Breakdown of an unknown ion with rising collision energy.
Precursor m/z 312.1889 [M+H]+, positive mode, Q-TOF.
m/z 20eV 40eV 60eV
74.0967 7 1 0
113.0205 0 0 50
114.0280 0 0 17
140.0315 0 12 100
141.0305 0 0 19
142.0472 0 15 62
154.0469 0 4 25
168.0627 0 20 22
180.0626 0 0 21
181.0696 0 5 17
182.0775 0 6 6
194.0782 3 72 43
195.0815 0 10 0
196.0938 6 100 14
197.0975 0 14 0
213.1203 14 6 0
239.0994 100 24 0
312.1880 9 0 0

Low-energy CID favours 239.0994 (C12H13F2N2O+), whereas high-energy CID favours 140.0315 (C7H4F2N+).
1. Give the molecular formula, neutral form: C16H23F2N3O
2. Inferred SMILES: c1cc(F)c(F)cc1N1CCC(CNC(=O)NC(C)CC)C1
